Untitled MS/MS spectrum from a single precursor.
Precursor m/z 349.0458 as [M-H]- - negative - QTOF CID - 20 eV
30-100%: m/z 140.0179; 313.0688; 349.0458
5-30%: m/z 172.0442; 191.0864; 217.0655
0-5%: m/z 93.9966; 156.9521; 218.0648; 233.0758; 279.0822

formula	C13H19ClN2O3S2
smiles	s1c(Cl)ccc1CC(=O)NCC1CCCC1NS(C)(=O)=O
name	2-(5-chlorothiophen-2-yl)-N-[(2-methanesulfonamidocyclopentyl)methyl]acetamide
